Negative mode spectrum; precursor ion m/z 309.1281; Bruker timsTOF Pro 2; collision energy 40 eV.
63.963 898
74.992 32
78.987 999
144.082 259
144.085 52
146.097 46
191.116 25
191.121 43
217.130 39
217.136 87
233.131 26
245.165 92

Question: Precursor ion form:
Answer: [M-H]-
Question: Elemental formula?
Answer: C15H22N2O3S
Question: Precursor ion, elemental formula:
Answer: C15H21N2O3S-
Question: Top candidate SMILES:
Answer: c1(CC)cccc(C)c1NCC(=O)NC1CCS(=O)(=O)C1
